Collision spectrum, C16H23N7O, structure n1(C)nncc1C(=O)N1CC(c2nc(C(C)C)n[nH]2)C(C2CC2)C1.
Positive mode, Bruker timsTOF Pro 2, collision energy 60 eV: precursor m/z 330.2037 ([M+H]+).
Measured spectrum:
>30%: [77.039 [C6H5+] 82.029 122.072 [C6H8N3+] 125.095 138.103 [C7H12N3+] 150.103 [C8H12N3+] 162.103 [C9H12N3+] 174.103 [C10H12N3+] 175.110 176.119 [C10H14N3+] 188.119 [C11H14N3+] 190.134 [C11H16N3+]]
CCS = 182.1
